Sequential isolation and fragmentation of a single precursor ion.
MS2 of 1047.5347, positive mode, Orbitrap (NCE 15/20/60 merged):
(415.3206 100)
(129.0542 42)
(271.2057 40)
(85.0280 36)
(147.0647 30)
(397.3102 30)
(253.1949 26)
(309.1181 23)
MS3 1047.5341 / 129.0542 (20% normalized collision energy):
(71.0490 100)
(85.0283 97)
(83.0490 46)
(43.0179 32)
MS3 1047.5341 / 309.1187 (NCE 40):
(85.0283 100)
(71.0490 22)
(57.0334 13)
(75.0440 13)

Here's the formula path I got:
C51H83O22+, minus C45H74O19 gives C6H9O3+
1. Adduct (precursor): [M+H]+
2. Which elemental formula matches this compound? C51H82O22
3. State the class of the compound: Lipids and lipid-like molecules > Steroids and steroid derivatives
4. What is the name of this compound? Pseudoprotogracillin
5. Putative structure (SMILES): OC1C(OCC(C)CCC2=C(C)C3C(CC4C5CC=C6CC(OC7OC(CO)C(O)C(OC8OC(CO)C(O)C(O)C8O)C7OC7OC(C)C(O)C(O)C7O)CCC6(C)C5CCC43C)O2)OC(CO)C(O)C1O
6. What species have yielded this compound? Dioscorea futschauensis
